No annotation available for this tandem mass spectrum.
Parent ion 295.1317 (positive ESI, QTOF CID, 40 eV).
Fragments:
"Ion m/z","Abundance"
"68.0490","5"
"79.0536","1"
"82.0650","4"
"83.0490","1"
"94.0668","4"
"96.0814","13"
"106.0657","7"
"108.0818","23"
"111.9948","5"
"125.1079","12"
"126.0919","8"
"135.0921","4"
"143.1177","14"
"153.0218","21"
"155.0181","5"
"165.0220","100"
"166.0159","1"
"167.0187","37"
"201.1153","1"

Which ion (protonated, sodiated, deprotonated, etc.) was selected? [M+H]+. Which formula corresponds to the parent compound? C14H19ClN4O. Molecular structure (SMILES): NCC1(O)CCN(Cc2cnc3ccc(Cl)cn23)CC1.
